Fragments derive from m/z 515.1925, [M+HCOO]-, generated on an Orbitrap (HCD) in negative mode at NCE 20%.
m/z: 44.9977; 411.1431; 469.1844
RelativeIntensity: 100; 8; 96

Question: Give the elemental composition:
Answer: C26H30O8
Question: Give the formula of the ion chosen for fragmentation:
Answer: C27H31O10-
Question: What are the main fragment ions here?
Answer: 411.1431 C23H23O7-, 44.9977 CHO2-
Question: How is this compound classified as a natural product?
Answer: Terpenoids / Triterpenoids
Question: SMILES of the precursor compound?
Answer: CC1(C)OC2CC(=O)OCC23C1CC(=O)C1(C)C3CCC2(C)C(c3ccoc3)OC(=O)C3OC321
Question: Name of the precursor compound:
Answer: Limonin
